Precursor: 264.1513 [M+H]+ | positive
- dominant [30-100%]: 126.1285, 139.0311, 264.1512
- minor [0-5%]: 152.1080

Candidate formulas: C16H22ClN (-0.2 ppm), C11H19F2N3O2 (-1.9 ppm), C14H18FN3O (+2.4 ppm), C13H23ClFNO (-4.5 ppm), C17H17N3 (+6.7 ppm); 10 CHNOPSFCl formulas within 10 ppm
Q: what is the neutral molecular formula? C14H18FN3O
Formula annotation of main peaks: 139.0311 C6H4FN2O+; 126.1285 C8H16N+
Groups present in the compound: urea; pyridine; pyrrolidine; aryl fluoride
Annotation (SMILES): C(=O)(Nc1ccc(F)nc1)N1CCC(C2CCC2)C1
Instrument: Bruker timsTOF Pro 2
CE: 20 eV
Collision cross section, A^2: 166.7
